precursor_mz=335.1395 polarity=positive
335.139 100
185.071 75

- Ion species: [M+H]+
- Give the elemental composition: C20H18N2O3
- Which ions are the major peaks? 185.071 C11H9N2O+
- Top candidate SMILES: Cc1ccc(C(=O)COC(=O)c2ccc3nc(C)c(C)nc3c2)cc1
- Structure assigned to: 2-(4-methylphenyl)-2-oxoethyl 2,3-dimethyl-6-quinoxalinecarboxylate
- Which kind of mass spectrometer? Orbitrap ID-X
- Collision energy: NCE 20%
